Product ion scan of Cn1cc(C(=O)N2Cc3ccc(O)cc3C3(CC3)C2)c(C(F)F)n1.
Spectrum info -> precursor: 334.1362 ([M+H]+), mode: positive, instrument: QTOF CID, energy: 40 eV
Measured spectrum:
159.037;100.0
141.046;59.1
144.058;16.1
266.094;11.5
136.051;9.2
265.095;7.5
284.084;6.6
131.086;4.7
238.074;4.6
238.097;4.3
91.055;4.1
139.031;3.9
159.081;3.7
131.048;3.4
252.079;3.2
115.055;3.0
186.092;2.8
107.049;2.7
147.081;2.4
237.103;2.3
